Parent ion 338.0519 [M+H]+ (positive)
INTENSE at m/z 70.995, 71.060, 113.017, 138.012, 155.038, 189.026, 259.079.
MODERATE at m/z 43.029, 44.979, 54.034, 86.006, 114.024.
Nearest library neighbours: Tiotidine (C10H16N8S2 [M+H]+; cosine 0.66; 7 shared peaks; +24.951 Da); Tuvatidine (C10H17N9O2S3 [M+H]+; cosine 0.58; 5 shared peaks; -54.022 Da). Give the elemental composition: C8H15N7O2S3. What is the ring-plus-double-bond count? 5. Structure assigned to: famotidine. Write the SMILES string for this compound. NC(N)=Nc1nc(CSCCC(N)=NS(N)(=O)=O)cs1. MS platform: Orbitrap ID-X, MSn scans merged into one pseudo-MS2. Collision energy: stepped or merged NCE 15/20/40/60.
